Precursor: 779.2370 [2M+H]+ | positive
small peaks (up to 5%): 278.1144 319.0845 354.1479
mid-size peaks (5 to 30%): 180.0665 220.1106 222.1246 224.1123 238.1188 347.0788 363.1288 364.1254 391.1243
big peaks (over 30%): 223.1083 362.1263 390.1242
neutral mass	389.1142
formula	C19H20ClN3O4
fragments	362.1263 C18H21ClN3O3+; 238.1188 C11H16N3O3+; 223.1083 C11H15N2O3+; 222.1246 C11H16N3O2+; 180.0665 C9H10NO3+
smiles	O=C1NCCN(C(=O)c2coc(C3CCOCC3)n2)C1c1ccccc1Cl
instrument	Bruker timsTOF Pro 2
collision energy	60 eV
ccs	252.7
